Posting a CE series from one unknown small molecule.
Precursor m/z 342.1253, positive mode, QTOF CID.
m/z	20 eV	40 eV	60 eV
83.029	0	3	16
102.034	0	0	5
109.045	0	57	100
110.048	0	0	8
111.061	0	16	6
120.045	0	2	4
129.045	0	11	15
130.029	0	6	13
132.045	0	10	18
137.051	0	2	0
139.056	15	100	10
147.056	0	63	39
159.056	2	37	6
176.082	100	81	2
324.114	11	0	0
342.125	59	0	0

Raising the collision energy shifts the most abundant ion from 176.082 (C9H10N3O+) to 109.045 (C7H6F+).
ADDUCT	[M+H]+
FRAGMENTS	324.114 C18H15FN3O2+, 176.082 C9H10N3O+, 159.056 C9H7N2O+, 147.056 C8H7N2O+, 139.056 C8H8FO+, 132.045 C8H6NO+, 130.029 C8H4NO+, 129.045 C8H5N2+
FORMULA	C18H16FN3O3
SMILES	Fc1ccc(OC)c(CC(=O)NCc2nc3ccccc3c(=O)[nH]2)c1
